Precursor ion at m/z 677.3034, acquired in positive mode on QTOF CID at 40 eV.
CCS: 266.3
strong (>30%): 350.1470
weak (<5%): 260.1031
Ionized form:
[2M+Na]+
Neutral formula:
C18H21N3O3
Peak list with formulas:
350.1470 C18H21N3NaO3+
Best-matching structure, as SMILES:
Cc1cc(Oc2ncccn2)ccc1NC(=O)COC1CCCC1
